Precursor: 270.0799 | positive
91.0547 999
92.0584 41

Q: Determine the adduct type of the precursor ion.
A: [M+H]+
Q: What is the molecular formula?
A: C12H15NO4S
Q: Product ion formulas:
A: 91.0547 C7H7+
Q: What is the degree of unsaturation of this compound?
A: 6
Q: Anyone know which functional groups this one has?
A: carboxylic acid, sulfonamide, benzene ring, pyrrolidine
Q: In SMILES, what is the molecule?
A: Cc1cccc(S(=O)(=O)N2CCC(C(=O)O)C2)c1
Q: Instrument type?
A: Bruker timsTOF Pro 2
Q: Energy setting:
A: 40 eV
Q: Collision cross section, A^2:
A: 154.8
